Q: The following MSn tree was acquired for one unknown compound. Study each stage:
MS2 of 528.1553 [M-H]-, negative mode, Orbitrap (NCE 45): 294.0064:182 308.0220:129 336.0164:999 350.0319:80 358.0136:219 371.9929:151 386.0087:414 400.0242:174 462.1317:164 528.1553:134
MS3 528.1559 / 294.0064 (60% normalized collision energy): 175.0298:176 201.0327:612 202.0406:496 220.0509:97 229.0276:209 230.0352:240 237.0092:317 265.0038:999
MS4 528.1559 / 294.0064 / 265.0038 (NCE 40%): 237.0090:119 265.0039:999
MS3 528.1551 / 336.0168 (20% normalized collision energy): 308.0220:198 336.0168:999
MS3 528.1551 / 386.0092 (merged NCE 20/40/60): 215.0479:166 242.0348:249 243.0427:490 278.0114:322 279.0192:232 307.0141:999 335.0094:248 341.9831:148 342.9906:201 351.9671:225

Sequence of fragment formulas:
C26H28Cl2N5O3-, minus C9H21ClN2 gives C17H7ClN3O3-
Neutral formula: C26H29Cl2N5O3. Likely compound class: Organoheterocyclic compounds > Quinolines and derivatives > Aminoquinolines and derivatives. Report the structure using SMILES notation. COc1cc(Nc2c(C#N)cnc3cc(OCCCN4CCN(C)CC4)c(OC)cc23)c(Cl)cc1Cl. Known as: Bosutinib.
